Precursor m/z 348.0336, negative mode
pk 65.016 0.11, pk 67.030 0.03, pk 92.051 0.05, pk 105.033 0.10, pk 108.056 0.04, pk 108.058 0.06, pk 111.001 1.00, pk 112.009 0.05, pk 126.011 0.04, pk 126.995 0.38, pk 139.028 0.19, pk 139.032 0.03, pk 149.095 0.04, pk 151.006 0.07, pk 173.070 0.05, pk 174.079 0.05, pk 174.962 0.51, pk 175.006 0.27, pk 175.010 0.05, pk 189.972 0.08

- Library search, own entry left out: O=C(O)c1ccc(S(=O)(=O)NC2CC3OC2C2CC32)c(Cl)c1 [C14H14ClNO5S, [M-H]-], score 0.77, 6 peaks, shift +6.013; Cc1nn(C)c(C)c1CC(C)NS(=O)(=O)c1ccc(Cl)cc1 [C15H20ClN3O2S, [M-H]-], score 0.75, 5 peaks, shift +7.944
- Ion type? [M-H]-
- Which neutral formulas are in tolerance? C14H12ClN5O2S (+2.4 ppm), C13H11ClF3N3O3 (-9.2 ppm), C9H14F2NO9P (+9.9 ppm); 114 CHNOPSFCl formulas within 10 ppm
- What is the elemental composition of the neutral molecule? C14H12ClN5O2S
- For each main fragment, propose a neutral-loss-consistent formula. 189.972 C6H5ClNO2S-; 174.962 C6H4ClO2S-; 174.079 C8H8N5-; 112.009 C6H5Cl-; 111.001 C6H4Cl-
- How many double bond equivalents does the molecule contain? 11
- 2D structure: Cc1ccc(-n2nccc2NS(=O)(=O)c2cccc(Cl)c2)nn1
- Instrument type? Bruker timsTOF Pro 2
- Collision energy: 60 eV
- Collision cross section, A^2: 176.9
